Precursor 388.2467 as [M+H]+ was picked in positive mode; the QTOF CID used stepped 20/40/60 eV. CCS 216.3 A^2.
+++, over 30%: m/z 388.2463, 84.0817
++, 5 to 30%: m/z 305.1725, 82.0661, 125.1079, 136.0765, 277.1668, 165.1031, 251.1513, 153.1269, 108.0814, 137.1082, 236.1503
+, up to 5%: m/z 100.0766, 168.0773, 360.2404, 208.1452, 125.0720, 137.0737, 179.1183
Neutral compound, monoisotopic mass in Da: 387.2383. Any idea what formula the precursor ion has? C19H30N7O2+. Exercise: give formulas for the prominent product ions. 305.1725 C14H21N6O2+, 236.1503 C11H18N5O+, 165.1031 C9H13N2O+, 137.1082 C8H13N2+, 136.0765 C8H10NO+, 125.1079 C7H13N2+, 84.0817 C5H10N+, 82.0661 C5H8N+. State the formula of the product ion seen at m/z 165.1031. C9H13N2O+. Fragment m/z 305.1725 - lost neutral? C5H9N. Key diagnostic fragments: 84.0817 = tetrahydropyridinium (piperidine type). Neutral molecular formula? C19H29N7O2. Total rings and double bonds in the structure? 9. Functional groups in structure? amide; secondary amine; piperidine. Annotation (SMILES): Cc1c(C(=O)NC(C)c2nc(C3CCCCC3)no2)nnn1C1CCNCC1. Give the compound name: N-[1-(3-cyclohexyl-1,2,4-oxadiazol-5-yl)ethyl]-5-methyl-1-(piperidin-4-yl)-1H-1,2,3-triazole-4-carboxamide.
